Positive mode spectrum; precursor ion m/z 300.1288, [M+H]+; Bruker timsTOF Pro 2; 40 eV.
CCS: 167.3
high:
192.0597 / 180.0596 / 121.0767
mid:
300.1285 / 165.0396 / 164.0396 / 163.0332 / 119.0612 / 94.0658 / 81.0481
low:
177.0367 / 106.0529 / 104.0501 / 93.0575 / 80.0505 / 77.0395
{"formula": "C15H17N5S", "smiles": "CCc1cc2c(N3CCCC3c3ccn[nH]3)ncnc2s1"}
